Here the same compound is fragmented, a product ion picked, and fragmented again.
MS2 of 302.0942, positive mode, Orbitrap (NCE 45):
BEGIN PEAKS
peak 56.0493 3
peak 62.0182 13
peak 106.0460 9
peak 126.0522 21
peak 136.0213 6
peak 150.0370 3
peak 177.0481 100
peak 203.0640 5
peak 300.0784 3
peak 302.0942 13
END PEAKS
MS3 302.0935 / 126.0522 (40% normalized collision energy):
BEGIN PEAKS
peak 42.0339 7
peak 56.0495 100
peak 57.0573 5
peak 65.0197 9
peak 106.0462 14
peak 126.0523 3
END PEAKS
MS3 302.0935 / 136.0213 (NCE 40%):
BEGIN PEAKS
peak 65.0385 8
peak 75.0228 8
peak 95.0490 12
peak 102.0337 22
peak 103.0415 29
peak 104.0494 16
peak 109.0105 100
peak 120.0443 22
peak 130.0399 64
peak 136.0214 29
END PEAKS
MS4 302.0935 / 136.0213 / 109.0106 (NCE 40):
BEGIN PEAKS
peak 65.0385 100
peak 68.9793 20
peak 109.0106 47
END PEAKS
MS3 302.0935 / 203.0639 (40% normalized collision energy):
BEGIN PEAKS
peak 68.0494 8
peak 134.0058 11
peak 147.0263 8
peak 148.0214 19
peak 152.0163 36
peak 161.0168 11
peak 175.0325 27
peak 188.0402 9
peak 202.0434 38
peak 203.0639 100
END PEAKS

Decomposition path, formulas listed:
C13H15F3N3S+, minus C9H8N2S gives C4H7F3N+
C13H15F3N3S+, minus C6H9F3N2 gives C7H6NS+, minus CHN gives C6H5S+
C13H15F3N3S+, minus C2H4F3N gives C11H11N2S+
1. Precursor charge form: [M+H]+
2. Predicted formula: C13H14F3N3S
3. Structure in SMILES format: c12ccccc1c(N1CCN(CC(F)(F)F)CC1)ns2
4. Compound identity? 3-[4-(2,2,2-trifluoroethyl)piperazin-1-yl]-1,2-benzothiazole
